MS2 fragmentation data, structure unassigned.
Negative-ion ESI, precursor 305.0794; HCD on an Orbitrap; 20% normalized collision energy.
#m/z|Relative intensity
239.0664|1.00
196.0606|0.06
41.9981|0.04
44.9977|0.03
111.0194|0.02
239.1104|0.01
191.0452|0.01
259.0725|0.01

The [M+HCOO]- assignment implies a neutral mass of 305.0794 - 44.9982 = 260.0812 Da.
Mass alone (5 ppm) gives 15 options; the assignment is C10H13FN2O5, error +1.3 ppm, RDBE 5.
Diagnostic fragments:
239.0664 C10H11N2O5-, loss of CH3FO2
196.0606 C9H10NO4-, loss of C2H4FNO3
41.9981 CNO-, loss of C10H14FNO6; cyanate
Parts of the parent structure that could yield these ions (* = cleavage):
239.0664 *C1(C)C(O)C(CO)OC1n1ccc(=O)[nH]c1=O
Chemical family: Pyrimidine 2-deoxyribonucleosides
Best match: CC1(F)C(O)C(CO)OC1n1ccc(=O)[nH]c1=O [C10H13FN2O5]
